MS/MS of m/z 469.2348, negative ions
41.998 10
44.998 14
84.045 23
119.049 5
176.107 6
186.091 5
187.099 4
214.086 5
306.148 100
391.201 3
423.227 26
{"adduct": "[M+HCOO]-", "formula": "C25H32N2O4", "fragments": "423.227 C25H31N2O4-; 44.998 CHO2-; 41.998 CNO-", "diagnostic_ions": "41.998 = cyanate", "smiles": "COC(=O)CCCNC(=O)C(Cc1ccccc1)NC(=O)c1ccc(C(C)(C)C)cc1", "instrument": "Orbitrap ID-X", "collision_energy": "NCE 15/20/60 merged"}
